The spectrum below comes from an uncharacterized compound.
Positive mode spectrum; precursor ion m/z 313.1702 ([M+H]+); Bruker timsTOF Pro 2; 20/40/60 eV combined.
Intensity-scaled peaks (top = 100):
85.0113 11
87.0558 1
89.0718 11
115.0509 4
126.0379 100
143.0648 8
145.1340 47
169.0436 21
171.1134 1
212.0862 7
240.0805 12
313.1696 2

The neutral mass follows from [M+H]+ as 313.1702 - 1.0073 = 312.1629 Da.
Mass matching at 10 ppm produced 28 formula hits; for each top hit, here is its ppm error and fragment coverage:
C14H24N4O2S +3.0 ppm, 100%
C11H22F2N4O4 +6.4 ppm, 95%
C9H22F2N8S -8.6 ppm, 85%
C14H24N4O2S accounts for the largest share of fragment intensity and is selected (+3.0 ppm, RDBE 5).
So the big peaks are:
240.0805 C10H14N3O2S+, loss of C4H11N
169.0436 C7H9N2OS+, loss of C7H16N2O
145.1340 C7H17N2O+, loss of C7H8N2OS
126.0379 C6H8NS+, loss of C8H17N3O2
89.0718 C3H9N2O+, loss of C11H16N2OS
Substructure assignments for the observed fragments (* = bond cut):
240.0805 *C(=O)C(C)NC(=O)NC(C)c1csc(C)n1
169.0436 *C(=O)NC(C)c1csc(C)n1
145.1340 *NC(C)C(=O)NC(C)(C)C
126.0379 *C(C)c1csc(C)n1
What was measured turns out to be C(=O)(NC(C)(C)C)C(C)NC(=O)NC(C)c1csc(C)n1, i.e. C14H24N4O2S.
